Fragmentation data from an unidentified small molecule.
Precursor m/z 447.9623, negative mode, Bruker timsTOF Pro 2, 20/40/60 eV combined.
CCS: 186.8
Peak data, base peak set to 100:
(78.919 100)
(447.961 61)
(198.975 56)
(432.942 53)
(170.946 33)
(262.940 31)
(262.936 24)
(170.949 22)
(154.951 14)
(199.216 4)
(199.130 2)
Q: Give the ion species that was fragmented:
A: [M-H]-
Q: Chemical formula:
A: C16H17BrClNO5S
Q: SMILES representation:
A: c1c(Br)ccc(OCC)c1S(=O)(=O)Nc1cc(Cl)c(OC)cc1OC
